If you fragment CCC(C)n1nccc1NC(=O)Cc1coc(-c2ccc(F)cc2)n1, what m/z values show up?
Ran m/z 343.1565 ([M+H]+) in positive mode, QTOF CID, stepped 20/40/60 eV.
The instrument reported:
84.056/1000 [C3H6N3+]; 110.035/250 [C4H4N3O+]; 121.045/568; 148.056/122 [C9H7FN+]; 166.098/134; 204.046/669 [C11H7FNO2+]; 287.095/708 [C14H12FN4O2+]; 343.157/293 [C18H20FN4O2+]
CCS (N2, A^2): 176.6
